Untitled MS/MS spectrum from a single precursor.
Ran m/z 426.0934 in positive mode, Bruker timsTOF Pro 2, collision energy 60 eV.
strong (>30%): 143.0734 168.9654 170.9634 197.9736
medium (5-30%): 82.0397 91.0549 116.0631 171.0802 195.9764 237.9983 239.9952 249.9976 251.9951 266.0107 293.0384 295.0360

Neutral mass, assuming [M+H]+: 426.0934 - 1.0073 = 425.0861 Da.
Elemental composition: C20H20BrN5O, +2.4 ppm, RDBE 13.
Annotated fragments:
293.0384 C12H14BrN4+, loss of C8H7NO
249.9976 C10H9BrN3+, loss of C10H12N2O
237.9983 C9H9BrN3+, loss of C11H12N2O
168.9654 C7H6Br+, loss of C13H15N5O
82.0397 C3H4N3+, loss of C17H17BrN2O
Likely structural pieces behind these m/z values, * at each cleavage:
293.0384 *N1CCn2c(Cc3cccc(Br)c3)nnc2C1
237.9983 *c1nnc(Cc2cccc(Br)c2)n1*
168.9654 *Cc1cccc(Br)c1
Pretty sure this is Cc1ccccc1NC(=O)N1CCn2c(Cc3cccc(Br)c3)nnc2C1 - formula checks out as C20H20BrN5O.
